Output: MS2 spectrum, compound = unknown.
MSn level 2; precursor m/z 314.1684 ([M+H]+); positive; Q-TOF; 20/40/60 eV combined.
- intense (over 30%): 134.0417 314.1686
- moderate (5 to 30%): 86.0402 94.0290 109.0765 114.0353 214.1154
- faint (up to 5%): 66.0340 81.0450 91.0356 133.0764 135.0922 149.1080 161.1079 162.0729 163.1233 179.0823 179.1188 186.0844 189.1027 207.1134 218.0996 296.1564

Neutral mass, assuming [M+H]+: 314.1684 - 1.0073 = 313.1611 Da.
27 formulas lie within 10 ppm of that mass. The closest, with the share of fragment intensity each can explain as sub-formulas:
C10H19N9O3 +0.1 ppm, 81%
C16H25FNO2P +1.4 ppm, 92%
C15H21F2N3O2 +3.0 ppm, 100%
C15H24FN3OS -4.1 ppm, 84%
C18H20FN3O +6.7 ppm, 93%
For C15H21F2N3O2, m/z 207.1134 corresponds to C11H15N2O2+; C18H20FN3O offers no such fragment.
Most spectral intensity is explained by C15H21F2N3O2; it sits at +3.0 ppm with RDBE 6.
Main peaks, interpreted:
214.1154 C10H14F2N3+, loss of C5H8O2
207.1134 C11H15N2O2+, loss of C4H7F2N
135.0922 C8H11N2+, loss of C7H11F2NO2
134.0417 C5H6F2NO+, loss of C10H16N2O
114.0353 C5H5FNO+, loss of C10H17FN2O
109.0765 C6H9N2+, loss of C9H13F2NO2
94.0290 C5H4NO+, loss of C10H18F2N2O
86.0402 C4H5FN+, loss of C11H17FN2O2
81.0450 C4H5N2+, loss of C11H17F2NO2
Spectrum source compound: CCn1cc(C2OCCCC2C(=O)N2CCC(F)(F)C2)cn1, C15H21F2N3O2.
